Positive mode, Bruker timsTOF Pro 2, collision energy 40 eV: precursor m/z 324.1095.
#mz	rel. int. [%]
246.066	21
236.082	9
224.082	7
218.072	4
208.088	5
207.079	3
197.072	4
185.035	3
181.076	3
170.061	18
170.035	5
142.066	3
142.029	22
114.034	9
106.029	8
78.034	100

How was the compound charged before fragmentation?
[M+H]+
Which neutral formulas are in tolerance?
C16H13N5O3 (+1.2 ppm), C10H19Cl2N7O (-1.8 ppm), C13H20ClF2N3S (-3.8 ppm), C9H21F3N3O2PS (-6.8 ppm), C16H13F4N3 (-7.2 ppm); 53 CHNOPSFCl formulas within 10 ppm
Which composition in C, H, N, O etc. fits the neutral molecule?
C16H13N5O3
Which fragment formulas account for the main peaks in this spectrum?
170.035 C9H4N3O+; 106.029 C6H4NO+; 78.034 C5H4N+
Which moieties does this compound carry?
ester, amide, methoxy, benzene ring, pyridine
Which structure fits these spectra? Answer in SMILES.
COC(=O)c1cn(-c2cccc(NC(=O)c3ccccn3)c2)nn1
